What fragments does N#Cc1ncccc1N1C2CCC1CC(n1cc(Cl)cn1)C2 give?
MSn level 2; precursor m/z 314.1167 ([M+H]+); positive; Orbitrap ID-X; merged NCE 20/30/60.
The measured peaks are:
# Big peaks (over 30%)
67.0542 [C5H7+]	212.1183 [C13H14N3+]	314.1168 [C16H17ClN5+]
# Mid-size peaks (5 to 30%)
93.0698 [C7H9+]	132.0558 [C7H6N3+]	146.0715 [C8H8N3+]
# Small peaks (up to 5%)
65.0385 [C5H5+]	91.0543 [C7H7+]	105.0448 [C6H5N2+]	120.0558 [C6H6N3+]	170.0717 [C10H8N3+]	196.0876 [C12H10N3+]
